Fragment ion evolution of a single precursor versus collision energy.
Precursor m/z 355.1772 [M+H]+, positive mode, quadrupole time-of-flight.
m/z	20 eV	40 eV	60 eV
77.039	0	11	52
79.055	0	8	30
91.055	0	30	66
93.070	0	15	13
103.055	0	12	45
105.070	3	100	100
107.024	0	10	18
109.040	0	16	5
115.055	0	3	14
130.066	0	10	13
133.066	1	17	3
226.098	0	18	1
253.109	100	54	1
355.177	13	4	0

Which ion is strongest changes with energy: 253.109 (C14H13N4O+) at the low end, 105.070 (C8H9+) at the high end.
- What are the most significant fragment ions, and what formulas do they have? 253.109 C14H13N4O+, 133.066 C9H9O+, 130.066 C9H8N+, 115.055 C9H7+, 105.070 C8H9+, 103.055 C8H7+, 93.070 C7H9+, 91.055 C7H7+
- Formula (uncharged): C19H22N4O3
- Which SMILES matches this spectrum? Cc1noc2ncnc(NCc3ccc(COC4CCOCC4)cc3)c12
- Record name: 3-methyl-N-({4-[(oxan-4-yloxy)methyl]phenyl}methyl)-[1,2]oxazolo[5,4-d]pyrimidin-4-amine
